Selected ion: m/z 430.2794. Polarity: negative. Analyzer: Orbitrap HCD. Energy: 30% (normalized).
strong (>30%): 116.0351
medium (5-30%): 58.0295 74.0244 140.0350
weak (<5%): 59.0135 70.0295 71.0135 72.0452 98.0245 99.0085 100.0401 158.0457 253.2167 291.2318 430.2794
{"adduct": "[M-H]-", "neutral_mass": "431.2883", "candidate_formulas": "C19H41N7S2 (+0.4 ppm), C23H42FNO3S (-0.6 ppm), C22H41NO7 (-3.8 ppm); 16 CHNOPSFCl formulas within 5 ppm", "formula": "C22H41NO7", "fragments": "140.0350 C6H6NO3-; 116.0351 C4H6NO3-; 74.0244 C2H4NO2-", "smiles": "CCCCCCC(O)CCCCCCC=CC(O)C(OC(C)=O)C(O)C(N)C(=O)O", "name": "Fumifungin", "reported_from": "Aspergillus fumigatus"}
